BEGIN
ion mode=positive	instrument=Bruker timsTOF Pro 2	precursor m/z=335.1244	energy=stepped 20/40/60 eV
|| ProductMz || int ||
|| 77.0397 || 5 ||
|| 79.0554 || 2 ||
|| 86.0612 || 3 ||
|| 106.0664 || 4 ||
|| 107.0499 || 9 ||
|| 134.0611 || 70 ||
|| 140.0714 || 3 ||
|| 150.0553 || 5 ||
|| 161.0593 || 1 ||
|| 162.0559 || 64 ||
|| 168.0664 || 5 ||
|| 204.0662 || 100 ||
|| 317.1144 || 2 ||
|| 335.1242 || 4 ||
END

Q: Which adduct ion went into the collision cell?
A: [M+H]+
Q: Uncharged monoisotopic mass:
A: 334.1165
Q: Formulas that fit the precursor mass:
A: C16H18N2O6 (+1.9 ppm), C12H17F3N6S (-4.9 ppm), C11H24FO8P (-6.5 ppm); 77 CHNOPSFCl formulas within 10 ppm
Q: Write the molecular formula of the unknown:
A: C16H18N2O6
Q: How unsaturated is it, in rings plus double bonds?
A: 9
Q: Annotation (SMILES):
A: O=C(O)C1COCCN1C(=O)CCN1C(=O)COc2ccccc21
